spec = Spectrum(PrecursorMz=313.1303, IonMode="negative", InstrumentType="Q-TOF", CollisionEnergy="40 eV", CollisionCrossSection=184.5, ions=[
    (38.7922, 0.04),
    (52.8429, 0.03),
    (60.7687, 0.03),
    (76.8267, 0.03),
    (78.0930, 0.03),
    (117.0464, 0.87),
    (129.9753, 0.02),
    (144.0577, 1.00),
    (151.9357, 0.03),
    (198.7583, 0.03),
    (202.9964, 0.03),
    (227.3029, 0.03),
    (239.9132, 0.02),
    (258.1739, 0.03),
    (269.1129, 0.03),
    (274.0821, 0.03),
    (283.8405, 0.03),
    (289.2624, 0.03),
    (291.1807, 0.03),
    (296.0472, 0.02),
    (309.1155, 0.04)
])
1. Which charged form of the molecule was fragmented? [M-H]-
2. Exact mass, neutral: 314.1379
3. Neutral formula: C16H18N4O3
4. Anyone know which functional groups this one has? carboxylic acid, amide, benzene ring, piperidine
5. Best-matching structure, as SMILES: CC1(C(=O)O)CCCN(C(=O)c2ncn(-c3ccccc3)n2)C1
